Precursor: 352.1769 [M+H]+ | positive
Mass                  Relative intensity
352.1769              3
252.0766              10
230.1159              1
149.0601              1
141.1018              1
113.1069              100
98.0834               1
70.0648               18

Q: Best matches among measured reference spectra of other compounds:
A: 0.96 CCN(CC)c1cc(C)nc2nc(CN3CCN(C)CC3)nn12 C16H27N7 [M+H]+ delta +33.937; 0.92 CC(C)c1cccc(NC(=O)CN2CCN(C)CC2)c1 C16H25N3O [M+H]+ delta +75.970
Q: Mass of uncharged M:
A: 351.1695
Q: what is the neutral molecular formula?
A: C19H21N5O2
Q: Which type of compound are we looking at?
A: Organoheterocyclic compounds > Benzodiazepines > 1,4-benzodiazepines
Q: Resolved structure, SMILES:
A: C1CN(C)CCN1CC(=O)N1c2ccccc2C(=O)Nc2cccnc21
Q: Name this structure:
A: pirenzepine
Q: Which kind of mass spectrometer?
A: Orbitrap ID-X
Q: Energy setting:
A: NCE 30%
